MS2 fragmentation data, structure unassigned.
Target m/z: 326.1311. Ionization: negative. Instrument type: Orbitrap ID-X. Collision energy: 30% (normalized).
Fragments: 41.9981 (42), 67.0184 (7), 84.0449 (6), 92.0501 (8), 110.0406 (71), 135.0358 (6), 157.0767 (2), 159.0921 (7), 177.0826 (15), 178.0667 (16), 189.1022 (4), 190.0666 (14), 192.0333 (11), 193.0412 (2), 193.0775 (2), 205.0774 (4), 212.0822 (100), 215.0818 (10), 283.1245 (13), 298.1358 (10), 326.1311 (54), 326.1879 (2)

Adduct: [M-H]-
Neutral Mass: 327.1383
Precursor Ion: C18H17FN3O2-
Fragments: 212.0822 C12H10N3O-; 110.0406 C6H5FN-; 41.9981 CNO-
Diagnostic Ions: 41.9981 = cyanate
Formula: C18H18FN3O2
Rdbe: 11
Groups: lactam, urea, benzene ring, aryl fluoride
Smiles: O=C(Nc1cccc(F)c1)NC1CCCN(c2ccccc2)C1=O
